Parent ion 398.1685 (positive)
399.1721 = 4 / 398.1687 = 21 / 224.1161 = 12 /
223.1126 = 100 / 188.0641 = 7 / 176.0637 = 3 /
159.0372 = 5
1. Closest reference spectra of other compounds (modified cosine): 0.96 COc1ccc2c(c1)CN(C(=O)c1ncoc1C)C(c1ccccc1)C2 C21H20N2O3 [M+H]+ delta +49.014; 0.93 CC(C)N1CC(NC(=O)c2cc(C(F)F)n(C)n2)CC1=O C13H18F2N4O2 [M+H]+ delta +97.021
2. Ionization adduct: [M+H]+
3. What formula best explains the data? C22H21F2N3O2
4. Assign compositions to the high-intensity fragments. 188.0641 C7H8F2N3O+; 159.0372 C6H5F2N2O+
5. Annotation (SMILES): n1c(C(=O)N2Cc3cc(OC)ccc3CC2c2ccccc2)ccn1CC(F)F
6. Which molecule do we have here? 2-[1-(2,2-difluoroethyl)-1H-pyrazole-3-carbonyl]-7-methoxy-3-phenyl-1,2,3,4-tetrahydroisoquinoline
7. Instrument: Bruker timsTOF Pro 2
8. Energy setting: 20 eV
9. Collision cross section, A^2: 193.7
